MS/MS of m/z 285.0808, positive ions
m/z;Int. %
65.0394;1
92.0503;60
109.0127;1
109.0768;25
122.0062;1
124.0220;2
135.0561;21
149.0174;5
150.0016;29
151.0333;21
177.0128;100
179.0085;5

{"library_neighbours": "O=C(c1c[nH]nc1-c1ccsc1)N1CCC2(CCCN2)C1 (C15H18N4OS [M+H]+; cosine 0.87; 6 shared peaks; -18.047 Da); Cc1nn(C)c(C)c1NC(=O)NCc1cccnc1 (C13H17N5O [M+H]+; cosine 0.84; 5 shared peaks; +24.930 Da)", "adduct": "[M+H]+", "neutral_mass": "284.0732", "candidate_formulas": "C14H12N4OS (+1.2 ppm), C12H14FN2O3P (+3.2 ppm), C10H18ClFN2O2S (-9.3 ppm); 39 CHNOPSFCl formulas within 10 ppm", "formula": "C14H12N4OS", "smiles": "O=C(NCc1ccccn1)Nc1nc2ccccc2s1", "name": "3-(1,3-benzothiazol-2-yl)-1-[(pyridin-2-yl)methyl]urea", "instrument": "Bruker timsTOF Pro 2", "collision_energy": "40 eV", "ccs": "163.6"}
